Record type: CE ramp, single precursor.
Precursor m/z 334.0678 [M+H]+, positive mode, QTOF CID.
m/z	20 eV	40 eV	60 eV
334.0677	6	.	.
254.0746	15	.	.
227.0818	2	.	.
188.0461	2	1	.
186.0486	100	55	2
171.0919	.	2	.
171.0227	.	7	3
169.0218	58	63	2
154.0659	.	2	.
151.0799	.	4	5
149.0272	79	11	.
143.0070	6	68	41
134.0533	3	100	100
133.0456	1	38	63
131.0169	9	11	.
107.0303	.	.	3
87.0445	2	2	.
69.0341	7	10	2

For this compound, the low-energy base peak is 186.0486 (C9H10ClFN+) and the high-energy base peak is 134.0533 (C9H7F+).
{"fragments": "254.0746 C13H14ClFNO+, 186.0486 C9H10ClFN+, 169.0218 C9H7ClF+, 149.0272 C5H9O3S+, 143.0070 C7H5ClF+, 134.0533 C9H7F+, 133.0456 C9H6F+", "formula": "C14H17ClFNO3S", "smiles": "CC(CS(C)(=O)=O)C(=O)NC1CC1c1ccc(Cl)c(F)c1"}
